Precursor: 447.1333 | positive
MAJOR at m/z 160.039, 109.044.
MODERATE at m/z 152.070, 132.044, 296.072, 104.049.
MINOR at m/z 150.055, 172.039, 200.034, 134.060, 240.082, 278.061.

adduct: [M+H]+
formula: C25H19FN2O5
fragments: 160.039 C9H6NO2+, 152.070 C8H10NO2+, 109.044 C7H6F+
rdbe: 17
smiles: N(C(=O)c1oc2ccccc2c1NC(=O)Cc1ccc(F)cc1)c1ccc2c(c1)OCCO2
instrument: Orbitrap ID-X
collision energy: 60% (normalized)
